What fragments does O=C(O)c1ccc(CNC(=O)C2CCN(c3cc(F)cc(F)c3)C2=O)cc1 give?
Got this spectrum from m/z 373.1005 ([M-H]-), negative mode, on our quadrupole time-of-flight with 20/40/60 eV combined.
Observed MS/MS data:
strong (30-100%): 373.101
medium (5-30%): 150.056 / 176.035 / 168.063 / 128.032 / 196.059 / 113.022 / 121.030 / 134.037 / 90.048 / 106.067
weak (0-5%): 93.015 / 152.032 / 77.040
